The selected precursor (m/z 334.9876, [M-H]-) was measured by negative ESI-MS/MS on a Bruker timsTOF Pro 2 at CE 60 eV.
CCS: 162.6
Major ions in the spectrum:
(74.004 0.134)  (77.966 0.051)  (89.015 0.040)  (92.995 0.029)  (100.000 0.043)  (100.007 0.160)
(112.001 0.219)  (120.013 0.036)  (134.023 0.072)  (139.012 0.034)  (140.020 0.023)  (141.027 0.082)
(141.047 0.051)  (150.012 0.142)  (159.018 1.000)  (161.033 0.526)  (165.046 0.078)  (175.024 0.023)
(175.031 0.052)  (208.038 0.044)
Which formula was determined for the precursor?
C12H7ClF3N2O2S-
Major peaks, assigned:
161.033 C6H4F3N2-, 159.018 C6H2F3N2-, 74.004 C5N-
Assigned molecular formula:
C12H8ClF3N2O2S
Annotation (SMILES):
O=S(=O)(Nc1cc(C(F)(F)F)ccn1)c1ccccc1Cl
